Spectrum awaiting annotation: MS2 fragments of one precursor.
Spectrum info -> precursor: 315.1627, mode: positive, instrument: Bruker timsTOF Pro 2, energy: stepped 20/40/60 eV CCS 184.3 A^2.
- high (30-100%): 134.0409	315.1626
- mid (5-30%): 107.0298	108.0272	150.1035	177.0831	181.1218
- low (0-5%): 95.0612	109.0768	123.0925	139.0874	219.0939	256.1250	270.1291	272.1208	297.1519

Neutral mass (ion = [M+H]+): 315.1627 - 1.0073 = 314.1554 Da.
Exam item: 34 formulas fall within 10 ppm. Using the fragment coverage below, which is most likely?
C14H20F2N4O2 0.0 ppm, 92%
C15H24FN2O2P -1.7 ppm, 84%
C17H19FN4O +3.6 ppm, 97%
C14H23FN4OS -7.1 ppm, 92%
C10H16F2N10 +8.5 ppm, 87%
Selected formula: C17H19FN4O (error +3.6 ppm, RDBE 10).
Interpreting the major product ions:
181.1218 C9H15N3O+, loss of C8H5FN
177.0831 C10H10FN2+, loss of C7H10N2O
139.0874 C7H11N2O+, loss of C10H9FN2
134.0409 C8H5FN+, loss of C9H15N3O
107.0298 C7H4F+, loss of C10H16N4O
Pretty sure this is 5-{[2-(1-ethyl-1H-pyrazol-4-yl)morpholin-4-yl]methyl}-2-fluorobenzonitrile, C17H19FN4O, SMILES CCn1cc(C2CN(Cc3ccc(F)c(C#N)c3)CCO2)cn1.
